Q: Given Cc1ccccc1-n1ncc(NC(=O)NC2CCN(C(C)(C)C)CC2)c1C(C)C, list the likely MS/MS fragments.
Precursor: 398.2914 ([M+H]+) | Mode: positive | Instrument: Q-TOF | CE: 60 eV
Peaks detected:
```
	84.081; 84
	118.066; 16
	130.066; 10
	157.077; 16
	160.113; 18
	169.077; 10
	172.087; 10
	173.072; 10
	174.103; 16
	184.098; 13
	199.123; 29
	200.083; 80
	216.149; 10
	226.098; 9
	227.105; 13
	242.130; 100
```
CCS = 205.2
